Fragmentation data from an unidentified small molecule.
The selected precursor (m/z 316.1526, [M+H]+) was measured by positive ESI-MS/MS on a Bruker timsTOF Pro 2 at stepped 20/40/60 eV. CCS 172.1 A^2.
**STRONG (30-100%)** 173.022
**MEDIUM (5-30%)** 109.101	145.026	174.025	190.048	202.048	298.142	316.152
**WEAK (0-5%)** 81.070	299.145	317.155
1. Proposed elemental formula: C16H20F3NO2
2. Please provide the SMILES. C1C(CO)CCCC1CNC(=O)c1cccc(C(F)F)c1F
